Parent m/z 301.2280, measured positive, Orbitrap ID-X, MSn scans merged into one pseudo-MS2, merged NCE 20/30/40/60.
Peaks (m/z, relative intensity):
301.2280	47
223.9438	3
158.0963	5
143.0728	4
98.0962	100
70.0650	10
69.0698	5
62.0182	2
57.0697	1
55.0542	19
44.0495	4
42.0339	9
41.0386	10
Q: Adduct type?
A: [M+H]+
Q: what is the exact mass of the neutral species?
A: 300.2202
Q: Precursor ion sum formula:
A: C19H29N2O+
Q: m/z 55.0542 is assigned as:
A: C4H7+
Q: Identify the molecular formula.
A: C19H28N2O
Q: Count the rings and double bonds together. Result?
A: 7
Q: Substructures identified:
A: amide, tertiary amine, benzene ring, piperidine
Q: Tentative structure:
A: O=C(CCN1CCCCC1)Nc1ccc(C2CCCC2)cc1
